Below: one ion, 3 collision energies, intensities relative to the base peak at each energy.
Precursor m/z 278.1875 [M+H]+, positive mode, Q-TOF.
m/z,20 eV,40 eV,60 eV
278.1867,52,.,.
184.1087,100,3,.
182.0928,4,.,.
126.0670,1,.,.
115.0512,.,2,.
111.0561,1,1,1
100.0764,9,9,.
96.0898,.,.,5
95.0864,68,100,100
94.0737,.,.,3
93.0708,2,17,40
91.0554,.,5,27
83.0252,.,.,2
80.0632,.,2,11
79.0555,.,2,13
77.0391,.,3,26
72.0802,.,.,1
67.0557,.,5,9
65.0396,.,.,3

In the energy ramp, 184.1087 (C8H14N3O2+) starts as the base peak and 95.0864 (C7H11+) ends as it.
Main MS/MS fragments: 184.1087 C8H14N3O2+, 95.0864 C7H11+, 93.0708 C7H9+, 91.0554 C7H7+, 80.0632 C6H8+, 79.0555 C6H7+, 77.0391 C6H5+
Identify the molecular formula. C15H23N3O2
What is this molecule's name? (2R,6R)-4-[(cyclohex-1-en-1-yl)methyl]-2-methyl-6-(3-methyl-1,2,4-oxadiazol-5-yl)morpholine
Elucidated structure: C1CC=C(CN2CC(C)OC(c3nc(C)no3)C2)CC1
